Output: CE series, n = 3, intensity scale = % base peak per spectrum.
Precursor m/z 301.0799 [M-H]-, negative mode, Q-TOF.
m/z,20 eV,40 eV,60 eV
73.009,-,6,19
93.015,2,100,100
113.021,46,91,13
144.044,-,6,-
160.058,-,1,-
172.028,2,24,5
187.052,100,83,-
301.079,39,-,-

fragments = 187.052 C10H7N2O2-; 172.028 C9H4N2O2-; 113.021 C6H3F2-; 73.009 C6H-
formula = C16H12F2N2O2
smiles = CN1C(=O)Cc2cc(NC(=O)c3cc(F)ccc3F)ccc21
